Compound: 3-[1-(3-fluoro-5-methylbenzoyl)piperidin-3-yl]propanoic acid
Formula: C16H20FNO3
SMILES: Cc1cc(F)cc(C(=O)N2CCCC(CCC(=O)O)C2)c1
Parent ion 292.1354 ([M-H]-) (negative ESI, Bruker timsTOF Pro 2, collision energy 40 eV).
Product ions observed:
abundant (over 30%): [109.046 [C7H6F-]]
less abundant (5 to 30%): [89.040 [C7H5-] 138.092 [C8H12NO-]]
low abundance (up to 5%): [176.051 246.129 [C15H17FNO-] 248.146 [C15H19FNO-] 136.077 [C8H10NO-]]
CCS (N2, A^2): 169.5
